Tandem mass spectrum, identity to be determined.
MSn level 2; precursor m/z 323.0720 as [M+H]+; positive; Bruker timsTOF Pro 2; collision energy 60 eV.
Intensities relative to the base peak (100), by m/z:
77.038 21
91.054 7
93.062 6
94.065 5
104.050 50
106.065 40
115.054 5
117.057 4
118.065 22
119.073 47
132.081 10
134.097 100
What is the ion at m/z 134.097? C9H12N+
Are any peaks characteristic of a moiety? 77.038 = phenyl
Which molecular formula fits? C16H16Cl2N2O
Total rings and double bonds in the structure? 9
Propose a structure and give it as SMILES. CC(C(=O)Nc1ccc(Cl)cc1Cl)N(C)c1ccccc1
